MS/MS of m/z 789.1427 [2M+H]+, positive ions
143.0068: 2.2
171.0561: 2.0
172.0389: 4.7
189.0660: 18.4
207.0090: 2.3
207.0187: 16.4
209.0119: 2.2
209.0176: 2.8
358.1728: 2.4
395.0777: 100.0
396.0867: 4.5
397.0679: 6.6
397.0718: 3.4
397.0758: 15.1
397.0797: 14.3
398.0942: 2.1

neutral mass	394.0696
formula	C19H14ClF3N2O2
precursor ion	C38H29Cl2F6N4O4+
rdbe	12
smiles	O=C(NC(CC(F)(F)F)c1ccc(Cl)cc1)c1c[nH]c(=O)c2ccccc12
instrument	Bruker timsTOF Pro 2
collision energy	60 eV
ccs	269.7
